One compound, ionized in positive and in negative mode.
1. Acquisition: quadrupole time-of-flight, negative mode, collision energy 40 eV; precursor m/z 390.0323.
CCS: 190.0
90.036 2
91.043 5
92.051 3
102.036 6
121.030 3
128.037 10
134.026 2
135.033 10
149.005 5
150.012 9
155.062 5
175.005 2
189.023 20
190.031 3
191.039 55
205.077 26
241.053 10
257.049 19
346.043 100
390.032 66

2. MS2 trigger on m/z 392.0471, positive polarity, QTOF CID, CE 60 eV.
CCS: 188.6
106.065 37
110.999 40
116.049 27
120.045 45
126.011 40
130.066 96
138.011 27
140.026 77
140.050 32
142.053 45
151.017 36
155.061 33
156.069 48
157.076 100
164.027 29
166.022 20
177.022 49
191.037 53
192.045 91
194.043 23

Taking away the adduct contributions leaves 391.0396 from 390.0323 as [M-H]-, 391.0398 from 392.0471 as [M+H]+.
1. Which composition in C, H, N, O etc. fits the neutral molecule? C17H14ClN3O4S
2. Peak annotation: from the [M+H]+ precursor, 157.076 C10H9N2+; 155.061 C10H7N2+; 140.050 C10H6N+; 120.045 C7H6NO+; 110.999 C6H4Cl+
3. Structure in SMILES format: c1cc(NS(=O)(=O)c2cnn(-c3ccccc3Cl)c2C)ccc1C(=O)O
4. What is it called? 4-[1-(2-chlorophenyl)-5-methyl-1H-pyrazole-4-sulfonamido]benzoic acid
